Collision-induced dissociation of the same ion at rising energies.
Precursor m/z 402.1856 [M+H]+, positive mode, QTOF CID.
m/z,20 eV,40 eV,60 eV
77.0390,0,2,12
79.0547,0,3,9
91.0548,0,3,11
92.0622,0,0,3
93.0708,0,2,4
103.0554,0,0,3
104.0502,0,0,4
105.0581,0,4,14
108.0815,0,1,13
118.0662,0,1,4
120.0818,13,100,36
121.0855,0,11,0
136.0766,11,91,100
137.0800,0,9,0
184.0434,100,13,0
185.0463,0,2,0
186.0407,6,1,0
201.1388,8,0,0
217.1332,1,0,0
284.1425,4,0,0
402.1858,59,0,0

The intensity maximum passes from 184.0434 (C8H10NO2S+) at low energy to 136.0766 (C8H10NO+) at high energy.
Formula	C21H27N3O3S
Smiles	CN(C)c1ccc(S(=O)(=O)NCC2CCN(C(=O)Cc3ccccc3)C2)cc1
